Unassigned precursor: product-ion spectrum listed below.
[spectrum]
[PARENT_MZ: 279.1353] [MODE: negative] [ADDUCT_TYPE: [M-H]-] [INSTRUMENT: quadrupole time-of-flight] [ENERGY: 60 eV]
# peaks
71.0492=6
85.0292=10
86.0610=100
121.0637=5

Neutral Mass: 280.1423
Precursor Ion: C14H19N2O4-
Fragments: 86.0610 C4H8NO-, 85.0292 C4H5O2-, 71.0492 C4H7O-
Formula: C14H20N2O4
Rdbe: 6
Groups: carboxylic acid; amide
Smiles: Cc1noc(C)c1CC(C)C(=O)N(CC(=O)O)C1CC1
